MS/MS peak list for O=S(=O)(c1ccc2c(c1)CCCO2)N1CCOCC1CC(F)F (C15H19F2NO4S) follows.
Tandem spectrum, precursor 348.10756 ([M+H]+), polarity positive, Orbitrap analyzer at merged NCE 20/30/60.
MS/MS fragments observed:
197.02676	999	C9H9O3S+
105.06945	395	C8H9+
149.05972	167
79.05373	161	C6H7+
151.07528	136
103.05378	93	C8H7+
150.07245	62	C6H10F2NO+
